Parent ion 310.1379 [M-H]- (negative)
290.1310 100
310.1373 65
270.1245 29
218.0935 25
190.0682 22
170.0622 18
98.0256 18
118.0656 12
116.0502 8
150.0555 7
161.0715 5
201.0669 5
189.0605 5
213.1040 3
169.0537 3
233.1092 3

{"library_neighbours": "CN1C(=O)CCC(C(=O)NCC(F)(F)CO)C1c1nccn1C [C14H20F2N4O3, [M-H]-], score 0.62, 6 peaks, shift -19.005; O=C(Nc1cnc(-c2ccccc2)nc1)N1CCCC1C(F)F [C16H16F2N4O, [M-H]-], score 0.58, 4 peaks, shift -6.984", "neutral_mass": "311.1445", "candidate_formulas": "C15H19F2N3O2 (+2.1 ppm), C10H19F6N3O (+6.3 ppm), C17H26ClNS (-7.3 ppm); 27 CHNOPSFCl formulas within 10 ppm", "formula": "C15H19F2N3O2", "neutral_losses": "FH (hydrogen fluoride) to 290.1310", "smiles": "CN1C(=O)CC(C(=O)NCCC(C)(F)F)C1c1cccnc1", "instrument": "Bruker timsTOF Pro 2", "collision_energy": "stepped 20/40/60 eV"}
